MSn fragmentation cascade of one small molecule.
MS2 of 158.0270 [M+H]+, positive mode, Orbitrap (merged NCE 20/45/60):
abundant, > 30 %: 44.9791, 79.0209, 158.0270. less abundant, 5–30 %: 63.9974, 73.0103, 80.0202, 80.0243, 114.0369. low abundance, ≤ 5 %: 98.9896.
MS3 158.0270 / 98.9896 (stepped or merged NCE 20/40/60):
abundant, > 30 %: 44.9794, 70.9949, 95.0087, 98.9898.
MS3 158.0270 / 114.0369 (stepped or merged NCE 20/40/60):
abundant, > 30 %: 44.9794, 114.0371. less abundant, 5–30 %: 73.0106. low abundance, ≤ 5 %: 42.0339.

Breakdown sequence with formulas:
C6H8NO2S+, minus C2H5NO gives C4H3OS+
C6H8NO2S+, minus CO2 gives C5H8NS+
Formula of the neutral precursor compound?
C6H7NO2S
Inferred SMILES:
Cc1nc(C)c(C(=O)O)s1
